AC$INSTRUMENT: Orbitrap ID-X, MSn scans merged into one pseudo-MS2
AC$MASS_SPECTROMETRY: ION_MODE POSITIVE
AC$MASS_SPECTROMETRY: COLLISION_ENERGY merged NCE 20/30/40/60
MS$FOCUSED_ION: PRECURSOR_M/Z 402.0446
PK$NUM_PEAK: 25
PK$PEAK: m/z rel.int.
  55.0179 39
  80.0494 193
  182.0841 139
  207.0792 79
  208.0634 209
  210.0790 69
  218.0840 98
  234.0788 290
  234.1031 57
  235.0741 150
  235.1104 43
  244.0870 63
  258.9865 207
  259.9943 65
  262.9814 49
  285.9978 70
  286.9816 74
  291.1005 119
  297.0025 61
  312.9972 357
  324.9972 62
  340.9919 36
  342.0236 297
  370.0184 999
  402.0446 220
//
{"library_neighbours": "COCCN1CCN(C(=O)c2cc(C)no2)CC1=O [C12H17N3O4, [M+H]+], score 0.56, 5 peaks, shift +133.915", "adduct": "[M+H]+", "formula": "C18H16BrN3O3", "precursor_ion": "C18H17BrN3O3+", "smiles": "COC(=O)CCC1N=C(c2ccccn2)c2cc(Br)ccc2NC1=O"}
